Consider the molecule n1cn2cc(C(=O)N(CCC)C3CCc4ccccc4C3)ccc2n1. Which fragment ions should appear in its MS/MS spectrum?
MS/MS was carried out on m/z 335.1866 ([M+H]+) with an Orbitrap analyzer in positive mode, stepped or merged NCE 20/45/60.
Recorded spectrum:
# ProductMz	height [%]	label
148.0502	100	C7H6N3O+
335.1864	76	C20H23N4O+
205.1085	66	C10H13N4O+
120.0553	65	C6H6N3+
188.1433	18	C13H18N+
136.0503	16
99.0801	15
96.0553	15
163.0612	13	C7H7N4O+
57.0332	12
93.0444	11
131.0853	10	C10H11+
110.0961	7	C7H12N+
58.0649	6	C3H8N+
